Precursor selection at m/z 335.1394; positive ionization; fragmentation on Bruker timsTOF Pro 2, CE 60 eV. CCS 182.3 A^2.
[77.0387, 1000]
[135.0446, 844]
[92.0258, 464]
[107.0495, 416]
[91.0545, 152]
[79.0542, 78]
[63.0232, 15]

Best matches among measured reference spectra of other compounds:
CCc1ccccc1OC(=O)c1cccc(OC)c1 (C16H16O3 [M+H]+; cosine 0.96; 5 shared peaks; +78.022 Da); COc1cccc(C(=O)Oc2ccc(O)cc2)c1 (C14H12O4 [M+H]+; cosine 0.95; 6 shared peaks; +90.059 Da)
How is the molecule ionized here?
[M+H]+
Formulas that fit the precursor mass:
C20H18N2O3 (+1.1 ppm), C12H19F5N2O3 (+1.6 ppm), C15H21F3N2OS (-1.6 ppm), C17H22ClF3O (+3.0 ppm), C18H15FN6 (-6.3 ppm); 65 CHNOPSFCl formulas within 10 ppm
Give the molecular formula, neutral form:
C20H18N2O3
Annotation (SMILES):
COc1ccc(C(=O)Nc2cccn(Cc3ccccc3)c2=O)cc1
Any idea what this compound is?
N-(1-benzyl-2-oxo-1,2-dihydropyridin-3-yl)-4-methoxybenzamide
